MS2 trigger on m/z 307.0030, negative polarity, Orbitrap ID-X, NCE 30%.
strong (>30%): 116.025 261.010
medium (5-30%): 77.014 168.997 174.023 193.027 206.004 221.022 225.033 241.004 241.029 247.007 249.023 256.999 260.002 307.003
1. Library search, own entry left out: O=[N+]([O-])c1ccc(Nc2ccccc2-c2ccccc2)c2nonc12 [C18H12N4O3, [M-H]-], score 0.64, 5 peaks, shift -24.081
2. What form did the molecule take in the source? [M-H]-
3. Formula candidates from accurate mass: C8H11ClF2O8 (-2.5 ppm), C12H6ClFN4O3 (-3.1 ppm), C13H4N6O2S (-4.4 ppm); 44 CHNOPSFCl formulas within 5 ppm
4. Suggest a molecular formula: C12H6ClFN4O3
5. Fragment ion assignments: 261.010 C12H5ClFN3O-; 260.002 C12H4ClFN3O-; 247.007 C12H5ClFN2O-; 225.033 C12H4FN3O-; 116.025 C6H2N3-
6. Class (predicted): Organoheterocyclic compounds > Benzoxadiazoles
7. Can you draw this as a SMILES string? c1c(F)cc(Nc2ccc3nonc3c2[N+](=O)[O-])cc1Cl
